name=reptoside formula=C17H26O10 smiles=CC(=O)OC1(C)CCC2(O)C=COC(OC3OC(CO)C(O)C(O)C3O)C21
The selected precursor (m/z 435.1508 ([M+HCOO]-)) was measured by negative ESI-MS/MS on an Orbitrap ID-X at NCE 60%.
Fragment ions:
+++ (over 30%) | 44.998
++ (5 to 30%) | 59.014
+ (up to 5%) | 123.045
